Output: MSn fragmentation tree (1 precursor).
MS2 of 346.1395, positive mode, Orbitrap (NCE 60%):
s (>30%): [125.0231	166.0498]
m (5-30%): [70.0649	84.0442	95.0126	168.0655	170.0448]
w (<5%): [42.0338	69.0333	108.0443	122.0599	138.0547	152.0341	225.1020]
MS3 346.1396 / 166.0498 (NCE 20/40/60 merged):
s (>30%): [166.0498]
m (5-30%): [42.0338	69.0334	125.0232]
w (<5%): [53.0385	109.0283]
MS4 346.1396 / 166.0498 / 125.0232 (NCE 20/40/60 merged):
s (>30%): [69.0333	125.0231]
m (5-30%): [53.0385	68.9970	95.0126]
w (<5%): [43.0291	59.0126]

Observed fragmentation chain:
C17H20N3O5+, minus C9H12N2O2 gives C8H8NO3+, minus C2H3N gives C6H5O3+
Adduct: [M+H]+
Neutral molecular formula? C17H19N3O5
Inferred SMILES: COc1cc(=O)n(C)cc1C(=O)N1CCN(C(=O)c2ccco2)CC1
